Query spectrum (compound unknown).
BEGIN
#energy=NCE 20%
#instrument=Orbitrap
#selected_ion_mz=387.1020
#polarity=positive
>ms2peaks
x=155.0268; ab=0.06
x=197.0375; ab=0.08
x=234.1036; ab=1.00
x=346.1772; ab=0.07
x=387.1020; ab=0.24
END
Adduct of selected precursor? [M+Na]+
Exact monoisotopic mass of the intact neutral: 364.1125
What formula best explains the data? C17H21ClN4OS
Note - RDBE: 9
Substructure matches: tertiary amine; urea; benzene ring; thiazole; aryl chloride
SMILES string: c1c(Cl)cccc1NC(=O)N1CCCN(Cc2csc(C)n2)CC1
